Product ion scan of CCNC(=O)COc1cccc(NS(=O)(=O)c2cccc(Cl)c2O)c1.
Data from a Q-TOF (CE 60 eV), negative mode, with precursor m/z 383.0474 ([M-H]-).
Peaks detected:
295.978;0.05 = C12H7ClNO4S-
232.017;0.53
217.007;0.14
216.021;0.29
215.014;0.40
196.040;0.32
193.006;0.05
191.014;0.07
187.016;0.06
180.047;0.09
179.038;0.12
168.046;0.33
166.990;0.03
164.998;0.04
155.038;0.13
141.982;1.00
140.003;0.06
129.035;0.08
126.995;0.19 = C6H4ClO-
125.987;0.62
